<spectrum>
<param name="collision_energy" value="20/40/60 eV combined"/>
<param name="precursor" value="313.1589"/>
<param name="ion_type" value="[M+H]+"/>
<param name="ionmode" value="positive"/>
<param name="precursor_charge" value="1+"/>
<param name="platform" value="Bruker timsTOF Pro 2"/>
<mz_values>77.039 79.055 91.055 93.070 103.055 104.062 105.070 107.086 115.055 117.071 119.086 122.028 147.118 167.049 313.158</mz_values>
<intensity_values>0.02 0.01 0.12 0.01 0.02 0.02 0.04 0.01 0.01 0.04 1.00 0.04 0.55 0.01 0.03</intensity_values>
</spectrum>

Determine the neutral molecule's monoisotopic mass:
312.1508
Can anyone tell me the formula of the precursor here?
C15H25N2O3S+
Give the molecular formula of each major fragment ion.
147.118 C11H15+, 122.028 C3H8NO2S+, 119.086 C9H11+, 117.071 C9H9+, 105.070 C8H9+, 91.055 C7H7+
The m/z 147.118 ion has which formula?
C11H15+
Neutral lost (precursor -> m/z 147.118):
C4H10N2O3S
Which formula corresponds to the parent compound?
C15H24N2O3S
Anyone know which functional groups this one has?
amide; sulfonamide; benzene ring
Name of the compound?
N-[1-(2,4-dimethylphenyl)propan-2-yl]-2-(N-methylmethanesulfonamido)acetamide
Best-matching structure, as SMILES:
Cc1ccc(CC(C)NC(=O)CN(C)S(C)(=O)=O)c(C)c1
